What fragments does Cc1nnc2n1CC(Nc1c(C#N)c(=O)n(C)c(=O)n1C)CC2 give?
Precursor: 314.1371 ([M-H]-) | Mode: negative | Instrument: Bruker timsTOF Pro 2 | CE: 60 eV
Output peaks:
    m/z (Th)    INTENSITY   annotation
--------------------------------------
     64.0065         82.7        C3N2-
     65.0143         64.7       C3HN2-
     65.9985         21.0
     79.0299         53.4      C4H3N2-
     91.0301         12.4      C5H3N2-
     96.0554         14.9      C4H6N3-
    105.0459         29.0      C6H5N2-
    122.0357         46.4     C5H4N3O-
    146.0359         21.0     C7H4N3O-
    150.0307         33.9    C6H4N3O2-
    176.0459         23.3    C8H6N3O2-
    177.0415        100.0    C7H5N4O2-
    179.0568         43.3    C7H7N4O2-
    189.0411         11.3    C8H5N4O2-
    200.0937         32.8
    203.0575         12.2    C9H7N4O2-
CCS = 174.9
